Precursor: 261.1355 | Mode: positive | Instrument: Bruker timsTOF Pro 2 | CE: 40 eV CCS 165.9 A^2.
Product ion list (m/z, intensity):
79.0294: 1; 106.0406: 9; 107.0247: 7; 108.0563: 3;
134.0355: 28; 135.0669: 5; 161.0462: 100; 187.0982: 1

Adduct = [M+H]+
Formula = C13H16N4O2
Smiles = CC(O)(C(=O)Nc1ccc2nncn2c1)C1CCC1
